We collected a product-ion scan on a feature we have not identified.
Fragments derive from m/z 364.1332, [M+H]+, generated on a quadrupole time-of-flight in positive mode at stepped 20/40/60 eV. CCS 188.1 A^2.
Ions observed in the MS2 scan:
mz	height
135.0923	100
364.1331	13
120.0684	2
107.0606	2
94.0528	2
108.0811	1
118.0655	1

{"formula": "C17H21N3O4S", "smiles": "CN(Cc1cn2c(n1)CCCC2)S(=O)(=O)c1ccc2c(c1)OCCO2"}
